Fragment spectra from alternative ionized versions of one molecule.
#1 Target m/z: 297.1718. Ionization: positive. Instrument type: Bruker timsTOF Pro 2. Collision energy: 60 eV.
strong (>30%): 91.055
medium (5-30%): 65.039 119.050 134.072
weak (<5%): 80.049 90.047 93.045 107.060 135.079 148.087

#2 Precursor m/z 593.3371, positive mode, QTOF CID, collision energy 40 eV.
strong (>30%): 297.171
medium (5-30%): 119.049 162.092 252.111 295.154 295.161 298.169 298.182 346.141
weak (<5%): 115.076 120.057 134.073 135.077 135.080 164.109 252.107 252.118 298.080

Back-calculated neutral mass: 296.1645 from 297.1718 as [M+H]+; 296.1649 from 593.3371 as [2M+H]+.
formula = C17H20N4O
fragments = from the [M+H]+ precursor, 134.072 C7H8N3+; 119.050 C8H7O+; 107.060 C6H7N2+; 91.055 C7H7+; 90.047 C7H6+
smiles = CN(C)C(=O)c1cccc(CN2CCc3cncnc3C2)c1
name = N,N-dimethyl-3-({5H,6H,7H,8H-pyrido[3,4-d]pyrimidin-7-yl}methyl)benzamide
